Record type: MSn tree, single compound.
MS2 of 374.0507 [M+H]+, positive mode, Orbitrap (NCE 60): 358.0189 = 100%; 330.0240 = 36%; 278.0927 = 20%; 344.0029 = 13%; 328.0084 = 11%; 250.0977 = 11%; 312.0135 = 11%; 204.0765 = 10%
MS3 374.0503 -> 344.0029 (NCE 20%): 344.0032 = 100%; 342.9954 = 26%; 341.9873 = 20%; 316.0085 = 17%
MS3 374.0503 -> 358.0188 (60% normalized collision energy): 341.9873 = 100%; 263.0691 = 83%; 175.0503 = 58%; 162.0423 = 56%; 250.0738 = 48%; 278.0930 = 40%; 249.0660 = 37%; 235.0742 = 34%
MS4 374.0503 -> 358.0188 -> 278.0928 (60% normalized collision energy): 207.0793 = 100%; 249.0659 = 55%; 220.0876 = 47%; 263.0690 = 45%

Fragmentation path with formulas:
C17H17BrN3O2+ -(C2H6)-> C15H11BrN3O2+
C17H17BrN3O2+ -(CH4)-> C16H13BrN3O2+ -(BrH)-> C16H12N3O2+
- Formula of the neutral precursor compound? C17H16BrN3O2
- Known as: EBE-A22
- Give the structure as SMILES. COc1cc2ncnc(N(C)c3cccc(Br)c3)c2cc1OC
